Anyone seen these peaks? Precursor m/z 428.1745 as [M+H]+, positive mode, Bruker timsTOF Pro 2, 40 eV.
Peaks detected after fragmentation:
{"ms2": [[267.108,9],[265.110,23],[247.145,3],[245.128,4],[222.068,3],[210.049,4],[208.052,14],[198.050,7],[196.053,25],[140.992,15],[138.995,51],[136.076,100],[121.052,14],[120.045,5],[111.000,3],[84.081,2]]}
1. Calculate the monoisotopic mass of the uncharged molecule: 427.1663
2. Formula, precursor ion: C23H27ClN3O3+
3. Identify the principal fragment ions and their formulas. 265.110 C14H18ClN2O+, 245.128 C14H17N2O2+, 208.052 C11H11ClNO+, 196.053 C10H11ClNO+, 138.995 C7H4ClO+, 136.076 C8H10NO+, 120.045 C7H6NO+, 111.000 C6H4Cl+
4. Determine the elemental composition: C23H26ClN3O3
5. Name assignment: 3-[4-(4-chlorobenzoyl)-1,4-diazepan-1-yl]-1-(2-methoxyphenyl)pyrrolidin-2-one
6. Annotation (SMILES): N1(c2ccccc2OC)CCC(N2CCCN(C(=O)c3ccc(Cl)cc3)CC2)C1=O
